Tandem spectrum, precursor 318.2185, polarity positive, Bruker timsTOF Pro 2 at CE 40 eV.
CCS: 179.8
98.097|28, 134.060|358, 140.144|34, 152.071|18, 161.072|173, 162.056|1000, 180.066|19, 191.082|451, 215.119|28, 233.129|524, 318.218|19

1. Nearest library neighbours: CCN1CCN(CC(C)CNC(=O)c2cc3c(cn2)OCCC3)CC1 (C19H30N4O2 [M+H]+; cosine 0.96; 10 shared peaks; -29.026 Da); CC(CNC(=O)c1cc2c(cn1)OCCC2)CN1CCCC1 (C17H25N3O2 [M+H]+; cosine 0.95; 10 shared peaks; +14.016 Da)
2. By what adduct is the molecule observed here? [M+H]+
3. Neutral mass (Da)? 317.2103
4. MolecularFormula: C18H27N3O2
5. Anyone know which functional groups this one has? amide; tertiary amine; pyridine; piperidine
6. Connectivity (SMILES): CC(CNC(=O)c1cc2c(cn1)OCCC2)CN1CCCCC1
